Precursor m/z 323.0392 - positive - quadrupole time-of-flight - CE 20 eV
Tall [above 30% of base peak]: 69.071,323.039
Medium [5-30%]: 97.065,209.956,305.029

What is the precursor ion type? [M+H]+. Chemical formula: C14H15BrN2O2. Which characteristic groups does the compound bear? amide, benzene ring, aryl bromide. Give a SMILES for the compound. CC1(C(=O)NCc2nc3cc(Br)ccc3o2)CCC1.
